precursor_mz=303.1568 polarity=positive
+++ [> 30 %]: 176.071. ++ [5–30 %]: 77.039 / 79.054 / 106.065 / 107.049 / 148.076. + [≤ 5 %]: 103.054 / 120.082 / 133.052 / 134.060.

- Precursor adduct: [M+H]+
- Candidate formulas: C14H18N6O2 (+1.3 ppm), C11H22ClF3N4 (+3.4 ppm), C8H20F2N6O4 (-6.2 ppm); 30 CHNOPSFCl formulas within 10 ppm
- Elemental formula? C14H18N6O2
- PRECURSOR_FORMULA: C14H19N6O2+
- For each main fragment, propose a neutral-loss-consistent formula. 176.071 C10H10NO2+; 148.076 C9H10NO+; 120.082 C8H10N+; 106.065 C7H8N+; 77.039 C6H5+
- For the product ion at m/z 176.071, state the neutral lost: C4H9N5
- Can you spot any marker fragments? 77.039 = phenyl
- Output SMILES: Cc1ccc(C(=O)NC(C)c2nnnn2C)cc1NC(C)=O
- Known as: 3-acetamido-4-methyl-N-[1-(1-methyl-1H-1,2,3,4-tetrazol-5-yl)ethyl]benzamide
- MS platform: Bruker timsTOF Pro 2
- Which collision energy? 20/40/60 eV combined
- CCS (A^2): 170.0
